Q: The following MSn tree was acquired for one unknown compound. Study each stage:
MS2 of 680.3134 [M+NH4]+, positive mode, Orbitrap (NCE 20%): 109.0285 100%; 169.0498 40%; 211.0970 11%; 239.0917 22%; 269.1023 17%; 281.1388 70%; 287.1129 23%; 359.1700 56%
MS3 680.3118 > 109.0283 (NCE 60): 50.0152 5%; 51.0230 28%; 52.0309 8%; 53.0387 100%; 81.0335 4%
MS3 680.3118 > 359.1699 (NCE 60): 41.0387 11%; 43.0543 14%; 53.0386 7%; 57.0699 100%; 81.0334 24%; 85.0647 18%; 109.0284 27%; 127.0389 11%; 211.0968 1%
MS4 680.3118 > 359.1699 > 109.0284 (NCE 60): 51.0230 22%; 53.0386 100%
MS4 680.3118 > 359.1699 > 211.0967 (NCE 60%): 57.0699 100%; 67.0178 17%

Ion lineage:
C30H50NO16+ -(C24H45NO14)-> C6H5O2+
C30H50NO16+ -(C13H23NO8)-> C17H27O8+ -(C11H22O6)-> C6H5O2+
C30H50NO16+ -(C13H23NO8)-> C17H27O8+ -(C6H12O4)-> C11H15O4+
Based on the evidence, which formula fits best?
C30H46O16
Identify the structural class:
Lipids and lipid-like molecules / Saccharolipids
Can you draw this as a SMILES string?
C(OC(=O)C(C)C)C1OC(COC(=O)CC(C)C)(OC2OC(COC(C)=O)C(O)C(O)C2OC(=O)C(C)=CC)C(O)C1OC(C)=O
